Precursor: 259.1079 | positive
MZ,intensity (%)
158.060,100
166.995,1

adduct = [M+H]+
formula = C14H14N2O3
precursor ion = C14H15N2O3+
fragments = 158.060 C10H8NO+
groups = carboxylic acid; amide; benzene ring; indole
smiles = Cn1cc(C(=O)NC2(C(=O)O)CC2)c2ccccc21
instrument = Orbitrap ID-X
collision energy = NCE 15%
